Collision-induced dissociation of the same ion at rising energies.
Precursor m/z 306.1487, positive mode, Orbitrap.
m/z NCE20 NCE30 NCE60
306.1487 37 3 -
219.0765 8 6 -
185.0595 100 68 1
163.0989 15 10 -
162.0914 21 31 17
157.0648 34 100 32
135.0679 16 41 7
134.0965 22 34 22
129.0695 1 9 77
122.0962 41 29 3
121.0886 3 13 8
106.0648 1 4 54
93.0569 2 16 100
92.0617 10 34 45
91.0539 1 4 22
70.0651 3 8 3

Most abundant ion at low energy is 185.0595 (C12H9O2+); at high energy it is 93.0569 (C6H7N+).
Adduct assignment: [M+H]+. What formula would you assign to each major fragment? 185.0595 C12H9O2+; 163.0989 C10H13NO+; 162.0914 C10H12NO+; 157.0648 C11H9O+; 135.0679 C8H9NO+; 134.0965 C9H12N+; 129.0695 C10H9+; 122.0962 C8H12N+. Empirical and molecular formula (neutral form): C20H19NO2. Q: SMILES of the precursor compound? c1ccc(OCC(=O)N(CC)c2ccccc2)c2ccccc12.
